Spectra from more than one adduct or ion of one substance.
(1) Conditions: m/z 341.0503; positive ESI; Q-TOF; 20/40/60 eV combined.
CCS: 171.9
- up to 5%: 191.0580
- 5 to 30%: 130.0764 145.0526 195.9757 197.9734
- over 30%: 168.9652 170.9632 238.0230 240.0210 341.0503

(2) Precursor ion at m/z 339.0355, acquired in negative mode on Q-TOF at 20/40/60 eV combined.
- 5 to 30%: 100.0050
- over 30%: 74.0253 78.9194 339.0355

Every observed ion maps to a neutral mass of 340.0430 from 341.0503 as [M+H]+; 340.0428 from 339.0355 as [M-H]-.
{"formula": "C14H17BrN2O3", "fragments": "from the [M-H]- precursor, 100.0050 C3H2NO3-; 78.9194 Br-; 74.0253 C2H4NO2-", "name": "2-[2-(3-bromophenyl)-2-(pyrrolidin-1-yl)acetamido]acetic acid", "smiles": "c1ccc(Br)cc1C(C(=O)NCC(=O)O)N1CCCC1"}
